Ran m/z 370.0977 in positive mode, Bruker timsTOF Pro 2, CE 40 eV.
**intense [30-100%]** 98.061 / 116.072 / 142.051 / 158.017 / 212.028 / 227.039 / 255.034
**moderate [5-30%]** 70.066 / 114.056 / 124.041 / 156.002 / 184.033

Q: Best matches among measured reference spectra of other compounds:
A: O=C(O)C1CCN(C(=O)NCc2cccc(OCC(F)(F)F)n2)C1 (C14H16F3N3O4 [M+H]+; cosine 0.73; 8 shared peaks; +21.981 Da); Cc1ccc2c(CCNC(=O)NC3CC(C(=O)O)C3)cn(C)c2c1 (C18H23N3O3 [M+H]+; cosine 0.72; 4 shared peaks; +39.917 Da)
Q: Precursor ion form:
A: [M+H]+
Q: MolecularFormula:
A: C16H17ClFN3O4
Q: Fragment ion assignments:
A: 255.034 C11H9ClFN2O2+, 227.039 C10H9ClFN2O+, 212.028 C10H8ClFNO+, 184.033 C9H8ClFN+, 158.017 C7H6ClFN+, 156.002 C7H4ClFN+, 116.072 C5H10NO2+, 98.061 C5H8NO+
Q: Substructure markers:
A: 70.066 = pyrrolinium (proline/pyrrolidine immonium)
Q: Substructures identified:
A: carboxylic acid, lactam, urea, benzene ring, pyrrolidine, aryl fluoride, aryl chloride
Q: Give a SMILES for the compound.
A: O=C(O)C1CCN(C(=O)NC2CCN(c3ccc(F)c(Cl)c3)C2=O)C1
